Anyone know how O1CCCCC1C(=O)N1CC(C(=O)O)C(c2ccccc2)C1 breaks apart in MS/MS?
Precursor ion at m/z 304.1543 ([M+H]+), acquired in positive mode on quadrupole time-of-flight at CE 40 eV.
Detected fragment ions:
85.0650(1.00) 145.0654(0.52) 174.0922(0.46) 129.0704(0.35) 192.1026(0.14) 117.0700(0.09) 127.0538(0.07) 132.0811(0.05) 146.0966(0.05) 131.0854(0.05) 156.0810(0.04) 67.0550(0.03)
CCS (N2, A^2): 171.4
